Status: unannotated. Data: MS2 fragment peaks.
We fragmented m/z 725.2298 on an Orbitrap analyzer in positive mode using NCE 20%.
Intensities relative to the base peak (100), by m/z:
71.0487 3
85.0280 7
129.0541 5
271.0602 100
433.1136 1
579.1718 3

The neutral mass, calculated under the [M+H]+ assumption, is 725.2298 - 1.0073 = 724.2225 Da.
Only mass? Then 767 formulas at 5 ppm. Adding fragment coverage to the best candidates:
C43H39ClF2O4S -0.1 ppm, 100%
C36H38F5O8P +0.1 ppm, 100%
C44H37O8P -0.1 ppm, 100%
C24H34F2N10O14 +0.2 ppm, 100%
C33H40O18 +1.5 ppm, 100%
Tie-break: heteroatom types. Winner C33H40O18 (+1.5 ppm, RDBE 14); runner-up C44H37O8P needs more element kinds.
Going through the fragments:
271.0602 C15H11O5+, loss of C18H30O13
129.0541 C6H9O3+, loss of C27H32O15
85.0280 C4H5O2+, loss of C29H36O16
71.0487 C4H7O+, loss of C29H34O17
Hit: Ligustroflavone, C33H40O18, CC1OC(OCC2OC(Oc3cc(O)c4c(=O)cc(-c5ccc(O)cc5)oc4c3)C(OC3OC(C)C(O)C(O)C3O)C(O)C2O)C(O)C(O)C1O
Chemotaxonomic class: Flavonoid glycosides
